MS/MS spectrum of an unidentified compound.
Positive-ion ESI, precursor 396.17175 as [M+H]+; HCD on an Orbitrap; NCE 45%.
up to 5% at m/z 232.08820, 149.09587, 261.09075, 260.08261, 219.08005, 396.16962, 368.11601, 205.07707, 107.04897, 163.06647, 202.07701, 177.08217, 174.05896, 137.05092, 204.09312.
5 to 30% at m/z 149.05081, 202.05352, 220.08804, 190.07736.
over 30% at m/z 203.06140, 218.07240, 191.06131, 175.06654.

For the [M+H]+ case the neutral comes to 396.17175 - 1.0073 = 395.1645 Da.
Against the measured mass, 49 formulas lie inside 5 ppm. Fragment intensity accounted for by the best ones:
C22H22FN3O3 -0.1 ppm, 99%
C23H26NO3P -1.4 ppm, 99%
C15H19F2N9O2 +3.8 ppm, 99%
The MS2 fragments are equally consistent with C22H22FN3O3 and with C23H26NO3P; C22H22FN3O3 is the formula (-0.1 ppm, RDBE 13).
Assign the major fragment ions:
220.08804 C11H11FN3O+, loss of C11H12O2
218.07240 C11H9FN3O+, loss of C11H14O2
203.06140 C11H8FN2O+, loss of C11H15NO2
202.05352 C11H7FN2O+, loss of C11H16NO2
191.06131 C10H8FN2O+, loss of C12H15NO2
175.06654 C10H8FN2+, loss of C12H15NO3
149.05081 C8H6FN2+, loss of C14H17NO3
Q: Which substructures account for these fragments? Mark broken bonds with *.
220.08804 *N1CCc2nc3ccc(F)cn3c(=O)c2C1
218.07240 *N1CCc2nc3ccc(F)cn3c(=O)c2C1
203.06140 *CCc1nc2ccc(F)cn2c(=O)c1C*
202.05352 *CCc1nc2ccc(F)cn2c(=O)c1C*
Final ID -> CC(C)c1ccc(OCC(=O)N2CCc3nc4ccc(F)cn4c(=O)c3C2)cc1 | C22H22FN3O3
